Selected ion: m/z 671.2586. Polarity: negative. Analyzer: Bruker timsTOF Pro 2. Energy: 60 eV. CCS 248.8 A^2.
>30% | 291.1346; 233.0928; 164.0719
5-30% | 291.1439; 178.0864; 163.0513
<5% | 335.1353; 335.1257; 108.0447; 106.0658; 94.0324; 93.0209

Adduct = [2M-H]-
Neutral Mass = 336.1321
Formula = C16H20N2O6
Rdbe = 8
Groups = carboxylic acid, amide, pyridine, morpholine
Smiles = O=C(O)CC1COCCN1C(=O)c1ccnc(OC2CCOC2)c1
